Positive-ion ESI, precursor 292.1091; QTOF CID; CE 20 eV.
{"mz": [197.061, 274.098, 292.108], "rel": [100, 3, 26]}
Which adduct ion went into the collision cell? [M+H]+
What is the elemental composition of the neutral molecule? C17H13N3O2
Propose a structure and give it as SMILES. c1cc(C(=O)Nc2ncccn2)ccc1Oc1ccccc1
